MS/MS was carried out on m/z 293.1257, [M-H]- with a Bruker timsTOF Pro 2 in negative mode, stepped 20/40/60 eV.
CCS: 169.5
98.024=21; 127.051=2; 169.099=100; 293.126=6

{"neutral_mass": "294.1328", "formula": "C13H18N4O4", "precursor_ion": "C13H17N4O4-", "smiles": "CC(C)N1CC(C(=O)Nc2ccn(CC(=O)O)n2)CC1=O"}
